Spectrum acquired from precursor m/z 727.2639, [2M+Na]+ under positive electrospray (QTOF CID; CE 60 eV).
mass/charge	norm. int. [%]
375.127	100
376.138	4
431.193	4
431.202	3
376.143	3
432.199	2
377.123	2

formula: C16H21FN4O2S
